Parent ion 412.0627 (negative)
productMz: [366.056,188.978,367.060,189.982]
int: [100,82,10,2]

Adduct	[M+HCOO]-
Neutral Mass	367.0645
Candidate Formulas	C17H18ClNO4S (0.0 ppm), C14H19ClFNO5S (-3.1 ppm), C17H15ClFNO5 (+6.0 ppm), C11H16ClFN5O4P (+8.9 ppm); 140 CHNOPSFCl formulas within 10 ppm
Formula	C17H18ClNO4S
Precursor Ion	C18H19ClNO6S-
Neutral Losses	CH2O2 (formic acid from the adduct) to 366.056
Smiles	COc1ccccc1CCNC(=O)c1cc(S(C)(=O)=O)ccc1Cl
Instrument	Bruker timsTOF Pro 2
Collision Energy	20 eV
Ccs	188.8
